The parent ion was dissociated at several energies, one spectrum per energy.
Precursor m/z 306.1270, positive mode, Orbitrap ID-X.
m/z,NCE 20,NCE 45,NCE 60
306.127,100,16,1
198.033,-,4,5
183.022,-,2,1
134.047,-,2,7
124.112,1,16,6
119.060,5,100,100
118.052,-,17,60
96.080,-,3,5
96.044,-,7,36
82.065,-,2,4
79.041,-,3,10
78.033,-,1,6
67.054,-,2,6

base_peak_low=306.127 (C15H20N3O2S+); base_peak_high=119.060 (C7H7N2+)
Precursor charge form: [M+H]+. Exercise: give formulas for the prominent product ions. 124.112 C8H14N+, 119.060 C7H7N2+, 118.052 C7H6N2+. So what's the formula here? C15H19N3O2S. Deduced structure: O=S(=O)(c1cnc2ccccn12)N1CCCC(C2CC2)C1.
